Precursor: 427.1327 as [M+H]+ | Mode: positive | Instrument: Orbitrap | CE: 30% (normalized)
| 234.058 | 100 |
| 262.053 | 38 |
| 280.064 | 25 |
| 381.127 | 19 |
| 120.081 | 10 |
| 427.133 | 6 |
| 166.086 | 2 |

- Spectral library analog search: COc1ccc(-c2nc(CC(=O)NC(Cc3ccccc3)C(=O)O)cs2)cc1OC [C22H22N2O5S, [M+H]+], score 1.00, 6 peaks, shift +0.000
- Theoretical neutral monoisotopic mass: 426.1249
- Top-ranked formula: C22H22N2O5S
- Major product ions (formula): 381.127 C21H21N2O3S+; 262.053 C13H12NO3S+; 234.058 C12H12NO2S+
- Proposed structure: COc1cccc(-c2nc(CC(=O)NC(Cc3ccccc3)C(=O)O)cs2)c1OC
